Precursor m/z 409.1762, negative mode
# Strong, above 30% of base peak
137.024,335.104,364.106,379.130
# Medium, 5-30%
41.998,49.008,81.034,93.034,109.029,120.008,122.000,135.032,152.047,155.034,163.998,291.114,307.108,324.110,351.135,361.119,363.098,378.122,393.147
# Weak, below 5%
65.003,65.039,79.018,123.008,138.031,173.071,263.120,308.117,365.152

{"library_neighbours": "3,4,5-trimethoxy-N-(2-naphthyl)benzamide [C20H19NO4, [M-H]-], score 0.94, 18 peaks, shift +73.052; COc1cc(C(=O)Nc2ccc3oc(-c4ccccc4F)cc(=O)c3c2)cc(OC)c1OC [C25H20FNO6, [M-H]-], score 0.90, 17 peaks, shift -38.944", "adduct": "[M-H]-", "candidate_formulas": "C15H27F5N2O5 (-1.3 ppm), C23H26N2O5 (-1.7 ppm), C14H31ClF3N4O2P (+2.3 ppm), C23H29ClF2O2 (+2.6 ppm), C16H31FN4O3S2 (+3.2 ppm); 60 CHNOPSFCl formulas within 5 ppm", "formula": "C23H26N2O5", "smiles": "c1(OC)cc(C(=O)Nc2ccc3c(c2)N(C(=O)C2CC2)CCC3)cc(OC)c1OC", "instrument": "Orbitrap ID-X", "collision_energy": "60% (normalized)"}
